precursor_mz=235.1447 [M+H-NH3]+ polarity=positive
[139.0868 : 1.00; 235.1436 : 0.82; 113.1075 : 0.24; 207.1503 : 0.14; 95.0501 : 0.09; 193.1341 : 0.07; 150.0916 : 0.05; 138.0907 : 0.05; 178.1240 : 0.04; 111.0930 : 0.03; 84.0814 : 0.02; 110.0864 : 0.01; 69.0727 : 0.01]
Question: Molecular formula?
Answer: C13H21N3O2
Question: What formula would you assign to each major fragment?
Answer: 207.1503 C12H19N2O+, 139.0868 C7H11N2O+, 113.1075 C6H13N2+
Question: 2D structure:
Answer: NC1(CC(=O)N2CCN(C3CC3)C(=O)C2)CCC1
Question: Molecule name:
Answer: 4-[2-(1-aminocyclobutyl)acetyl]-1-cyclopropylpiperazin-2-one
Question: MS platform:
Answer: Bruker timsTOF Pro 2
Question: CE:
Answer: 20 eV
Question: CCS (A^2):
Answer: 155.0
